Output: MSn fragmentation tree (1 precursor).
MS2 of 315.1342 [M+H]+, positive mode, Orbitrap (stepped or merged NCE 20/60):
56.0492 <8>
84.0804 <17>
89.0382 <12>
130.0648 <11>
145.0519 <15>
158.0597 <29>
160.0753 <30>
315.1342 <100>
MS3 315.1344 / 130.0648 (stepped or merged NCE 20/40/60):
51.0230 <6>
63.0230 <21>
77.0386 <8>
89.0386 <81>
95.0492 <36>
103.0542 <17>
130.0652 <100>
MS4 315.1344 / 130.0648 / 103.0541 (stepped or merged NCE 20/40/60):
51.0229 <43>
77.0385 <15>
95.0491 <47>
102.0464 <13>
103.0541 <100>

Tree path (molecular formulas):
C17H19N2O4+, minus C8H11NO4 gives C9H8N+, minus CHN gives C8H7+
{"formula": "C17H18N2O4", "smiles": "Cn1c(C(=O)N2CCCC(C(=O)O)C2)cc(=O)c2ccccc21"}
